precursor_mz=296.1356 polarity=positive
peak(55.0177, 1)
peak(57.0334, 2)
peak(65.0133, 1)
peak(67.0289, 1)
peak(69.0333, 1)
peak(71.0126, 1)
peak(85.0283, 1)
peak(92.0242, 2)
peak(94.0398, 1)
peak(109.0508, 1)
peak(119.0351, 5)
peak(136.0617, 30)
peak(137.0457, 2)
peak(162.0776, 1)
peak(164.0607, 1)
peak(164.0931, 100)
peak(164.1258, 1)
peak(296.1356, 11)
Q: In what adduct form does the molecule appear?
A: [M+H]+
Q: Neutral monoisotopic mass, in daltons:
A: 295.1281
Q: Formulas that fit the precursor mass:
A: C12H17N5O4 (+0.9 ppm), C12H25NO3S2 (+2.5 ppm), C13H13N9 (-3.6 ppm), C14H24Cl2FN (+4.5 ppm); 9 CHNOPSFCl formulas within 5 ppm
Q: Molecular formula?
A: C12H17N5O4
Q: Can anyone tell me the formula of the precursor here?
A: C12H18N5O4+
Q: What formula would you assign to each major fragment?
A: 164.0931 C7H10N5+, 136.0617 C5H6N5+, 119.0351 C5H3N4+
Q: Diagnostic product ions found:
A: 136.0617 = protonated adenine
Q: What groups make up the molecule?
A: alcohol; imidazole; pyrimidine
Q: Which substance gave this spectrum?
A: n6-ethyladenosine
Q: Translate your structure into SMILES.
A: CCNc1ncnc2c1ncn2C1OC(CO)C(O)C1O
Q: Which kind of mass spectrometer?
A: Orbitrap ID-X, MSn scans merged into one pseudo-MS2
Q: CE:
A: merged NCE 20/30/40/60
